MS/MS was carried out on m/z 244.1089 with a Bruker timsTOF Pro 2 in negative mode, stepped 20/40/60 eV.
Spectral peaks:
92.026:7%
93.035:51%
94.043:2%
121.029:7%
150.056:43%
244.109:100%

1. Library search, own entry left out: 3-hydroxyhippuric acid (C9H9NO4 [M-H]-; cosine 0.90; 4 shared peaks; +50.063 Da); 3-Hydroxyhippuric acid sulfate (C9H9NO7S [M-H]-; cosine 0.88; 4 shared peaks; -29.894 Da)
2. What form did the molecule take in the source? [M-H]-
3. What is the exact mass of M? 245.1164
4. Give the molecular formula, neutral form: C13H15N3O2
5. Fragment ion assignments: 150.056 C8H8NO2-, 121.029 C7H5O2-, 93.035 C6H5O-
6. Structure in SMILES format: CN(Cc1cnn(C)c1)C(=O)c1ccccc1O
